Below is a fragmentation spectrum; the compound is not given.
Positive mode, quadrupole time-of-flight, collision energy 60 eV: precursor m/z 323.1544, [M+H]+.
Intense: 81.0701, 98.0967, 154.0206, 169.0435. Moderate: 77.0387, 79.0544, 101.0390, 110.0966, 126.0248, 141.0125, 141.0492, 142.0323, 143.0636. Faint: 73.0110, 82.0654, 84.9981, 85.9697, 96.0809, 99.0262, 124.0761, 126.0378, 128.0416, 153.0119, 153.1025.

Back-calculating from [M+H]+, 323.1544 - 1.0073 yields a neutral mass of 322.1471 Da.
39 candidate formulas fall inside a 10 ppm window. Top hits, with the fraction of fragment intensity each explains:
C12H23FN4O3S -1.1 ppm, 97%
C15H22N4O2S +2.4 ppm, 100%
C13H27N2O3PS -2.7 ppm, 97%
C14H24ClFN2O3 +3.6 ppm, 91%
C10H23ClN8S +5.1 ppm, 96%
Fragment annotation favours C15H22N4O2S, with a +2.4 ppm error and RDBE of 7.
Product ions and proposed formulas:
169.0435 C7H9N2OS+, loss of C8H14N2O
154.0206 C6H6N2OS+, loss of C9H17N2O
141.0492 C6H9N2S+, loss of C9H14N2O2
141.0125 C5H5N2OS+, loss of C10H18N2O
126.0248 C5H6N2S+, loss of C10H17N2O2
110.0966 C7H12N+, loss of C8H11N3O2S
98.0967 C6H12N+, loss of C9H11N3O2S
81.0701 C6H9+, loss of C9H14N4O2S
79.0544 C6H7+, loss of C9H16N4O2S
Identity: N-(4-ethyl-5-methyl-1,3-thiazol-2-yl)-3-oxo-decahydroquinoxaline-1-carboxamide, C15H22N4O2S, structure CCc1nc(NC(=O)N2CC(=O)NC3CCCCC32)sc1C.
